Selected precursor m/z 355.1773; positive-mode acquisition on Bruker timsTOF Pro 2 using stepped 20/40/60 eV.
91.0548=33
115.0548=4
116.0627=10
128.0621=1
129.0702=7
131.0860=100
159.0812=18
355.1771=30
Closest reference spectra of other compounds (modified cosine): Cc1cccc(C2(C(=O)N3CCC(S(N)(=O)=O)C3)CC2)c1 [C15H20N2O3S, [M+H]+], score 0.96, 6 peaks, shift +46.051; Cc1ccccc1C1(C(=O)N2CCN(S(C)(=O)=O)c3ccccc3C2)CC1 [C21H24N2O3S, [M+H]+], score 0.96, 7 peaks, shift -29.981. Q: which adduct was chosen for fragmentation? [M+H]+. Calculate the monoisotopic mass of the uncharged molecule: 354.1692. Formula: C19H22N4O3. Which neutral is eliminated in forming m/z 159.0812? C8H12N4O2. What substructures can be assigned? amide, benzene ring, pyrrolidine. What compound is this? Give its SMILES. Cc1ccccc1C1(C(=O)N2CC3COCC3(c3nnc(N)o3)C2)CC1.
